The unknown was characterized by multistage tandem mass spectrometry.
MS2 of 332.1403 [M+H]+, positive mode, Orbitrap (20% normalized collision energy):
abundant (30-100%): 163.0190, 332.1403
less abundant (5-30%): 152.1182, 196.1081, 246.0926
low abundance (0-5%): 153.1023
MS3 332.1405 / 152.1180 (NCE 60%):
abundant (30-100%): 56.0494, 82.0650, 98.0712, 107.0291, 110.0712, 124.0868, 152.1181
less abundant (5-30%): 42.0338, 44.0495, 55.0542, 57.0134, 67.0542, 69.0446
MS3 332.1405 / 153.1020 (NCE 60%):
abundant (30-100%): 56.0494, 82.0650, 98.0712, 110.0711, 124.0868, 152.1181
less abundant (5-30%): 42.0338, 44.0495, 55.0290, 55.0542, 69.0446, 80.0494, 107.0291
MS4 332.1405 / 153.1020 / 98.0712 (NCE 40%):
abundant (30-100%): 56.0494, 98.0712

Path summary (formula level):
C17H19FN3O3+, minus C9H5FO3 gives C8H14N3+
C17H19FN3O3+, minus C9H6FNO2 gives C8H13N2O+
Q: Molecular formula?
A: C17H18FN3O3
Q: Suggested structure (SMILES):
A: O=C(c1ccc(F)c2occc12)N1CCCC(N2CCNC2=O)C1
